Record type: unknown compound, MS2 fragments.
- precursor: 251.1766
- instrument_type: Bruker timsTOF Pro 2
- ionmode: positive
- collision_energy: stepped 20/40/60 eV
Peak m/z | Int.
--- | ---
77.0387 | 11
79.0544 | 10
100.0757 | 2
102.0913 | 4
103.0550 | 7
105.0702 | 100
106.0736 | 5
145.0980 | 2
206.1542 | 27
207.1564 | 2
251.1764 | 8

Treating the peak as [M+H]+ leaves a neutral of 251.1766 - 1.0073 = 250.1693 Da.
We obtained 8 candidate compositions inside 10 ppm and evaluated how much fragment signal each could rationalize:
C11H23FN2O3 +0.2 ppm, 23%
C14H22N2O2 +4.8 ppm, 99%
C11H26N2O2S -8.7 ppm, 7%
Best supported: C14H22N2O2, mass error +4.8 ppm, RDBE 5.
Peak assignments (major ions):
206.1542 C13H20NO+, loss of formamide (or NH3 + CO) (CH3NO)
105.0702 C8H9+, loss of C6H14N2O2
103.0550 C8H7+, loss of C6H16N2O2
79.0544 C6H7+, loss of C8H16N2O2
77.0387 C6H5+, loss of C8H18N2O2; phenyl
Fragment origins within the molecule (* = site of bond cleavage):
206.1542 *C(C)N(CCOC)Cc1cccc(C)c1
105.0702 *Cc1cccc(C)c1
103.0550 *Cc1cccc(C)c1
79.0544 *c1cccc(*)c1
Solution: 2-[(2-methoxyethyl)[(3-methylphenyl)methyl]amino]propanamide (C14H22N2O2), SMILES c1c(C)cccc1CN(CCOC)C(C)C(N)=O.
Closely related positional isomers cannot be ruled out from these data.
